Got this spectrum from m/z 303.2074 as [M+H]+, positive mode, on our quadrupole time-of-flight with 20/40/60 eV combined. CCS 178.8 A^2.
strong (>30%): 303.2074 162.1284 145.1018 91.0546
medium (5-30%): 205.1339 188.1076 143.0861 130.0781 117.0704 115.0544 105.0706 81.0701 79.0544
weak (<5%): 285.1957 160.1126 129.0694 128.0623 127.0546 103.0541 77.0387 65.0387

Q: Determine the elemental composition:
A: C18H26N2O2
Q: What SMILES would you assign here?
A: O=C(NC1CCC(O)CC1)N1CCC(Cc2ccccc2)C1
Q: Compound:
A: 3-benzyl-N-[(1r,4r)-4-hydroxycyclohexyl]pyrrolidine-1-carboxamide
